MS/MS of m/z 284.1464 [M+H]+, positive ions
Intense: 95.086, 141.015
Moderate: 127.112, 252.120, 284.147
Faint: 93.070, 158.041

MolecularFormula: C15H19F2NO2
Exercise: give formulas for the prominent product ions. 252.120 C14H16F2NO+, 158.041 C7H6F2NO+, 141.015 C7H3F2O+, 127.112 C8H15O+, 95.086 C7H11+, 93.070 C7H9+
Which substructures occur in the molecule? amide, methoxy, benzene ring, aryl fluoride
Connectivity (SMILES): Fc1cc(F)cc(C(=O)NC2C(C)C(OC)C2(C)C)c1
MS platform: Bruker timsTOF Pro 2
Collision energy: 20 eV
CCS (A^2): 166.0
